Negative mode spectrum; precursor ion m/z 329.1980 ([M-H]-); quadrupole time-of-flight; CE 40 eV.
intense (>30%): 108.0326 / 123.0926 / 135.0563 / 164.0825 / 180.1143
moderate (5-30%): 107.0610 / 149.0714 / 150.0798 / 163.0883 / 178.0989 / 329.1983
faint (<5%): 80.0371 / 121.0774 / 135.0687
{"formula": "C18H26N4O2", "smiles": "COc1c(C)cnc(CN(C)C(=O)c2c[nH]nc2C(C)(C)C)c1C"}
